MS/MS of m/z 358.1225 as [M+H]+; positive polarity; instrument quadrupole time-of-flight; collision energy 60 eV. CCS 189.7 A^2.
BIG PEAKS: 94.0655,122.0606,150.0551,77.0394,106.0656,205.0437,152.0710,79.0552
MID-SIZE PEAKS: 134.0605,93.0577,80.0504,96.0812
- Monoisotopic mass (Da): 357.1147
- What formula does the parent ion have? C18H20N3O3S+
- Dominant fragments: 150.0551 C8H8NO2+, 122.0606 C7H8NO+, 106.0656 C7H8N+, 94.0655 C6H8N+, 77.0394 C6H5+
- Which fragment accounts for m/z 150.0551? C8H8NO2+
- Name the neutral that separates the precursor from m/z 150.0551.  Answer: C10H12N2OS
- Key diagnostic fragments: 77.0394 = phenyl
- Deduce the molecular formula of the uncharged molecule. C18H19N3O3S
- Determine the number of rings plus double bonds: 11
- Which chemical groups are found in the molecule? amide; benzene ring; thiazole
- Molecular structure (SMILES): Cc1cc(C)c2nc(NC(=O)c3coc(C4CCOCC4)n3)sc2c1
